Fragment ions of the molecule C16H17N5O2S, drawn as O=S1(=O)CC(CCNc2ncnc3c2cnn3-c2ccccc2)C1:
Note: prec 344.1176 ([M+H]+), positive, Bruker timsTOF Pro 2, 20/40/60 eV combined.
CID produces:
strong (>30%): 224.094 344.118
medium (5-30%): 141.045 168.056 195.067 197.083 212.094 236.096 280.156
weak (<5%): 116.050 170.071 180.057 185.083 210.088 223.095 235.099 238.109 250.109 264.125 278.140
CCS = 182.1
